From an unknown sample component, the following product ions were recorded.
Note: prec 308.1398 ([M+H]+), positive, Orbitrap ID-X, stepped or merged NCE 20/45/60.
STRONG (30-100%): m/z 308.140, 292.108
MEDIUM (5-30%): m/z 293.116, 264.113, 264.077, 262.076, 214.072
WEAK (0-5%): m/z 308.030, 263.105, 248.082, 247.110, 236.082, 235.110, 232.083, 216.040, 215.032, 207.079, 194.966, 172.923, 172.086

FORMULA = C18H17N3O2
SMILES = COc1ccc(C2=Nc3ccccc3N3CCN=C23)cc1OC
